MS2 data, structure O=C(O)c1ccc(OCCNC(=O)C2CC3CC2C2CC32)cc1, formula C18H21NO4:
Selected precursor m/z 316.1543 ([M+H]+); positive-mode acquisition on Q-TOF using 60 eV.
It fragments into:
LARGE (over 30%)	77.0387 [C6H5+],79.0544 [C6H7+]
MEDIUM (5 to 30%)	91.0546 [C7H7+],93.0702 [C7H9+],98.0603 [C5H8NO+],107.0861 [C8H11+],121.0290 [C7H5O2+]
SMALL (up to 5%)	178.1220 [C11H16NO+]
